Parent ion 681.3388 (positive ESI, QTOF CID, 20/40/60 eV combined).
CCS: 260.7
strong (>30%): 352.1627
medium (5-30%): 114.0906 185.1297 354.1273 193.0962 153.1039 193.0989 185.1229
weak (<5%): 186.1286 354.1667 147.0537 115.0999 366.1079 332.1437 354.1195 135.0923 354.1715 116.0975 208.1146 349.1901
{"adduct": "[2M+Na]+", "formula": "C18H23N3O3", "groups": "amide; methoxy; tertiary amine; benzene ring; pyrrolidine", "smiles": "CNC(=O)C1(COC)CCCN1Cc1cc(-c2ccccc2)on1"}
